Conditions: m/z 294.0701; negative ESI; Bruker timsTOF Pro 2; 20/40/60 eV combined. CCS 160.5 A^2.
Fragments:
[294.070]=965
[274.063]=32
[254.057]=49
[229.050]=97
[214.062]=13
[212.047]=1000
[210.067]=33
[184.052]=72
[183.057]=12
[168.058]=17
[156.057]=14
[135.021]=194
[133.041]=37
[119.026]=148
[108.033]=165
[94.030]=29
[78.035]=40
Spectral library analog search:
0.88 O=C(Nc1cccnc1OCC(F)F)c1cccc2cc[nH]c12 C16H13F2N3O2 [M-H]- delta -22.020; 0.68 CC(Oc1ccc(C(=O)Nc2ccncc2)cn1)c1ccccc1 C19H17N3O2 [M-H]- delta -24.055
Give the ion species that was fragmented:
[M-H]-
Formulas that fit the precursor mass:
C13H11F2N3O3 (+1.8 ppm), C10H18ClF4NS (-3.7 ppm), C8H17F4N3S2 (-8.9 ppm); 42 CHNOPSFCl formulas within 10 ppm
Formula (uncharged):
C13H11F2N3O3
Major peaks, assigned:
254.057 C13H8N3O3-; 229.050 C11H7N3O3-; 184.052 C10H6N3O-; 119.026 C6H3N2O-; 108.033 C5H4N2O-
RDBE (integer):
9
Functional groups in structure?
amide; pyridine
Structure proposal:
O=C(Nc1cccnc1OCC(F)F)c1ncccc1O
